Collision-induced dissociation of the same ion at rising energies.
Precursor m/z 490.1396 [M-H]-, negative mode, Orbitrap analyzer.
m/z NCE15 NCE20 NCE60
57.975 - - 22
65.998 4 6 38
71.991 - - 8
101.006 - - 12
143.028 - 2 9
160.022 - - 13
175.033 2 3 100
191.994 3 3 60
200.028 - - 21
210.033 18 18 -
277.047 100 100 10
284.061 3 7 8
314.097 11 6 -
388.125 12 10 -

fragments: 314.097 C16H16N3O2S-, 277.047 C13H13N2OS2-, 210.033 C8H8N3O2S-, 101.006 C4H5OS-
formula: C25H25N5O2S2
smiles: CCC(Sc1nc(=O)cc(N)n1CCc1ccccc1)C(=O)Nc1nc(-c2ccccc2)cs1
